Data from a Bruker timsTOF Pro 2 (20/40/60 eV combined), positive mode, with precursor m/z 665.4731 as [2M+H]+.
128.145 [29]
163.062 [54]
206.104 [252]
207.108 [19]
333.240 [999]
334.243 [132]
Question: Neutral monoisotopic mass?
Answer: 332.2325
Question: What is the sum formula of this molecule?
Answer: C17H28N6O
Question: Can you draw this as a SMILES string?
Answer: CC1(C)C(CNC(=O)Nc2cnc(N3CCNCC3)nc2)C1(C)C
